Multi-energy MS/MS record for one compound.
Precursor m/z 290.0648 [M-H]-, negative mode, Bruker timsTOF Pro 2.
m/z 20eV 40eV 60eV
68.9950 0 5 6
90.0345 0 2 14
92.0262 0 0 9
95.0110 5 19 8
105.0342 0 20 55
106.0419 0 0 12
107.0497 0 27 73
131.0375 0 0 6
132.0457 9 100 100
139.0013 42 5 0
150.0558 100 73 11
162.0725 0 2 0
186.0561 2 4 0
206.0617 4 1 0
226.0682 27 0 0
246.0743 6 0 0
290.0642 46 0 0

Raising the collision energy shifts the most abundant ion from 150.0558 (C8H8NO2-) to 132.0457 (C8H6NO-).
Give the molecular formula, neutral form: C12H12F3NO4. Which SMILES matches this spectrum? Cc1ccc(C(=O)NC(CC(=O)O)C(F)(F)F)c(O)c1. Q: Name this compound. 4,4,4-trifluoro-3-[(2-hydroxy-4-methylphenyl)formamido]butanoic acid.
